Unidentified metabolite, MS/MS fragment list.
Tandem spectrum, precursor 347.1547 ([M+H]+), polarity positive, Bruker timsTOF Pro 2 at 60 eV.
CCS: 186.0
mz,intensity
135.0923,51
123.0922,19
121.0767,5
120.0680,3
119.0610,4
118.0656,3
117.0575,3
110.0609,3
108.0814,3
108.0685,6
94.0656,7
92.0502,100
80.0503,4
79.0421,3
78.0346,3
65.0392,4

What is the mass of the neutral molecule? 346.1463
Elemental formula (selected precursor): C17H23N4O2S+
What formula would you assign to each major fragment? 135.0923 C8H11N2+; 123.0922 C7H11N2+; 92.0502 C6H6N+
Which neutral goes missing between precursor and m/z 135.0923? C9H12N2O2S
Give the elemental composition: C17H22N4O2S
Total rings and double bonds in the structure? 9
Identify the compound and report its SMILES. c1(N(C)C)ncccc1CNC(=O)N1CCOC(c2ccsc2)C1
